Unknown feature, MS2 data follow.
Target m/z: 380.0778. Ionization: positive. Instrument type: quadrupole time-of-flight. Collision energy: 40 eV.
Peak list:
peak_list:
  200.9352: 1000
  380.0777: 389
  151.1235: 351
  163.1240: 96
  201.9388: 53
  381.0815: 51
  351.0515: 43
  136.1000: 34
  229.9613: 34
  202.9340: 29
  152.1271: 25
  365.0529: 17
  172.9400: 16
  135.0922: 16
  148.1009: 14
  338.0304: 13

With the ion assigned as [M+H]+, the free molecule has mass 380.0778 - 1.0073 = 379.0705.
The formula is C17H19BrFN3O (+2.6 ppm, RDBE 9).
Fragment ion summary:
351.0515 C16H17BrFN2O+, loss of CH3N
229.9613 C8H6BrFNO+, loss of C9H14N2
200.9352 C7H3BrFO+, loss of C10H17N3
151.1235 C9H15N2+, loss of C8H5BrFNO
136.1000 C8H12N2+, loss of C9H8BrFNO
Annotation: CC(C)c1nc2c(n1C)CCN(C(=O)c1ccc(Br)cc1F)C2, C17H19BrFN3O
